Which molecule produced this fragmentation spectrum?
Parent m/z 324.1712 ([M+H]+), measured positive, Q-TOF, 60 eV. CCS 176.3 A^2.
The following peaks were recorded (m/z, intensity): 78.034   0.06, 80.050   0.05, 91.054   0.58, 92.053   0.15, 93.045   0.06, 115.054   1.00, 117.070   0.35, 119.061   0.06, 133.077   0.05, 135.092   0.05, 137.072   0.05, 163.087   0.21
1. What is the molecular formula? C19H21N3O2
2. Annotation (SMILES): c1ccc2c(c1)CC2CNC(=O)c1cc(N2CCOCC2)ccn1
